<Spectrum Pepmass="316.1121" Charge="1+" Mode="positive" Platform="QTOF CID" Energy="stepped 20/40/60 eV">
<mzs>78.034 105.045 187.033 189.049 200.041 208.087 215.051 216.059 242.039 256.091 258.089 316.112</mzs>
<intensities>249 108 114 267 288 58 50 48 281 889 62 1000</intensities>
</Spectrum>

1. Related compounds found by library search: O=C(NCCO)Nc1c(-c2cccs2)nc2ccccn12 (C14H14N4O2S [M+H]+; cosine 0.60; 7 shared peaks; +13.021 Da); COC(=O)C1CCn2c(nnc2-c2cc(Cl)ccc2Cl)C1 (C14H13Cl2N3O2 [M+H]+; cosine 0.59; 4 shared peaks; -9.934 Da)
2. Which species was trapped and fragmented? [M+H]+
3. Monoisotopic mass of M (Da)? 315.1041
4. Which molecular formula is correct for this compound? C16H17N3O2S
5. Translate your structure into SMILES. c1csc(-c2nc3ccccn3c2NC(=O)C(CC)OC)c1
